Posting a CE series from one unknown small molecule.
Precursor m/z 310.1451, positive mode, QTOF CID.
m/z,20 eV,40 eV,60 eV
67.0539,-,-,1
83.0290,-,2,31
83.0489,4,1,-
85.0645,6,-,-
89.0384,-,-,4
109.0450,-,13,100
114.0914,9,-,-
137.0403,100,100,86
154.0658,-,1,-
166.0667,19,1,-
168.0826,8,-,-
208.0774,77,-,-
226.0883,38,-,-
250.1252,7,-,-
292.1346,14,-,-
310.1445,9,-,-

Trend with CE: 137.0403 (C8H6FO+) dominant early, 109.0450 (C7H6F+) dominant late.
Adduct	[M+H]+
Fragments	292.1346 C16H19FNO3+, 226.0883 C11H13FNO3+, 208.0774 C11H11FNO2+, 166.0667 C9H9FNO+, 137.0403 C8H6FO+, 109.0450 C7H6F+
Formula	C16H20FNO4
Smiles	Cc1ccc(F)c(C(=O)N(CCC(=O)O)C2CCOCC2)c1
Name	3-[1-(2-fluoro-5-methylphenyl)-N-(oxan-4-yl)formamido]propanoic acid
